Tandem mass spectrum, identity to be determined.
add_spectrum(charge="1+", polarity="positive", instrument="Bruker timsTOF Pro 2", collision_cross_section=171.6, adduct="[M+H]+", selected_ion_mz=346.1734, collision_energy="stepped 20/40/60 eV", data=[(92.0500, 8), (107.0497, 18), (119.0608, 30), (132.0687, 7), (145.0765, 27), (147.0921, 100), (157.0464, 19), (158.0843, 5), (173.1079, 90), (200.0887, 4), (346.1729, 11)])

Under [M+H]+, neutral M equals 346.1734 - 1.0073 = 345.1661 Da.
Within 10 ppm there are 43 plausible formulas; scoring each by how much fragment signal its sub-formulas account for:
C14H19N9O2 -0.1 ppm, 100%
C21H25ClFN +0.5 ppm, 100%
C16H22F3N3O2 -0.8 ppm, 100%
C19H21F2N3O +2.5 ppm, 100%
C22H20FN3 +5.8 ppm, 100%
Both C19H21F2N3O and C14H19N9O2 account for the product ions equally. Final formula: C19H21F2N3O (+2.5 ppm, RDBE 10).
Assign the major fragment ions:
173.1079 C11H13N2+, loss of C8H9F2NO
157.0464 C8H7F2O+, loss of C11H15N3
147.0921 C9H11N2+, loss of C10H11F2NO
145.0765 C9H9N2+, loss of C10H13F2NO
119.0608 C7H7N2+, loss of C12H15F2NO
107.0497 C7H7O+, loss of C12H15F2N3; hydroxybenzyl
92.0500 C6H6N+, loss of C13H16F2N2O
Interpreted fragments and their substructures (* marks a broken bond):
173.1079 *C(C)c1nc2ccccc2n1CC
157.0464 *Cc1ccc(OC(F)F)cc1
147.0921 *c1nc2ccccc2n1CC
145.0765 *c1nc2ccccc2n1CC
Verdict: CCn1c(C(C)NCc2ccc(OC(F)F)cc2)nc2ccccc21 (formula C19H21F2N3O).
